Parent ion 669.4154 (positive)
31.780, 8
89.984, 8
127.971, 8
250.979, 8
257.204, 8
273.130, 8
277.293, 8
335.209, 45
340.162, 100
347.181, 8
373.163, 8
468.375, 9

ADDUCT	[2M+H]+
FORMULA	C19H27FN2O2
SMILES	c1cc(C(C)NC(=O)N2CCCC(OC3CCC3)C2)cc(C)c1F
INSTRUMENT	Bruker timsTOF Pro 2
COLLISION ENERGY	20 eV
CCS	267.7
